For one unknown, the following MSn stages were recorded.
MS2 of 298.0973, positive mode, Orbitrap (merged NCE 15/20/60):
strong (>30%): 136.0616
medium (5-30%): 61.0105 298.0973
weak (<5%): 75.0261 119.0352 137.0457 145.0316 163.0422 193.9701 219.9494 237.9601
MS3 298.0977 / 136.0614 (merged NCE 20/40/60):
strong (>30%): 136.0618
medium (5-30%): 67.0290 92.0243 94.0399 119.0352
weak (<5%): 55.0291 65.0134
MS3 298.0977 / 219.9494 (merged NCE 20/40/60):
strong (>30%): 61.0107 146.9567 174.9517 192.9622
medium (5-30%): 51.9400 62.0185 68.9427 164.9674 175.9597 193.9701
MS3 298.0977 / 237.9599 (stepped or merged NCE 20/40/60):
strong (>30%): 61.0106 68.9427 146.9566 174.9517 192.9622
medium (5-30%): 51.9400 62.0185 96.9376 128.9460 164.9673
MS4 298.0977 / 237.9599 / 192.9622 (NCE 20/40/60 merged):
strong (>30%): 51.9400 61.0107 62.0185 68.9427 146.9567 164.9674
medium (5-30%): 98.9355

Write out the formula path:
C11H16N5O3S+, minus C6H10O3S gives C5H6N5+
{"adduct": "[M+H]+", "formula": "C11H15N5O3S", "class": "Nucleosides, nucleotides, and analogues > 5-deoxyribonucleosides > 5-deoxy-5-thionucleosides", "np_class": "Carbohydrates / Nucleosides / Purine nucleos(t)ides", "smiles": "CSCC1OC(n2cnc3c(N)ncnc32)C(O)C1O", "name": "Methylthioadenosine", "reported_from": "Homo sapiens, Ephedra distachya and 1 more"}
